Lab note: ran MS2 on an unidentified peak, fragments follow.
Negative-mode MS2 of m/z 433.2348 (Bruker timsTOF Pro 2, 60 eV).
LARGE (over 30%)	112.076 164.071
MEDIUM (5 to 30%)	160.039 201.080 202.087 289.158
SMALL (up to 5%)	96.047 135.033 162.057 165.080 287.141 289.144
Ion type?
[M+HCOO]-
Molecular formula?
C22H32N2O4
Can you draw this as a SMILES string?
CCOc1ccc(C(=O)N2CCC(NC(=O)CC3(O)CCCCC3)CC2)cc1
